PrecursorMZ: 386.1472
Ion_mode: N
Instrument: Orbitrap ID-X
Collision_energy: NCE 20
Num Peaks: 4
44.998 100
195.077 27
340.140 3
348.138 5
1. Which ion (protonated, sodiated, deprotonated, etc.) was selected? [M+HCOO]-
2. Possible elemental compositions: C17H19N5O3 (+0.6 ppm), C17H27NO2S2 (+2.0 ppm), C12H22F3N5OS (-2.1 ppm), C12H19F4N5O2 (+4.4 ppm), C16H24ClN3O3 (-4.8 ppm); 22 CHNOPSFCl formulas within 5 ppm
3. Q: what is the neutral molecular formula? C17H19N5O3
4. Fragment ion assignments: 195.077 C9H11N2O3-
5. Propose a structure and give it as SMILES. COc1cn(CC(=O)NCCc2nnc3ccccn23)c(C)cc1=O
